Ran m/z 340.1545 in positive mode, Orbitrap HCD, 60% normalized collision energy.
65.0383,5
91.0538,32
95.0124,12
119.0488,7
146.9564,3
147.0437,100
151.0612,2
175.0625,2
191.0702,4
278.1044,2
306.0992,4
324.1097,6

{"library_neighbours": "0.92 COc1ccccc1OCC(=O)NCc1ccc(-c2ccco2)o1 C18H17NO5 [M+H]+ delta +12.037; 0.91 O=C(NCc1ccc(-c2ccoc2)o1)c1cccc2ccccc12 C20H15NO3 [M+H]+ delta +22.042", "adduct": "[M+H]+", "formula": "C20H21NO4", "diagnostic_ions": "91.0538 = benzyl/tropylium", "groups": "amide, benzene ring, furan", "smiles": "CC(C)c1ccc(OCC(=O)NCc2ccc(-c3ccco3)o2)cc1"}
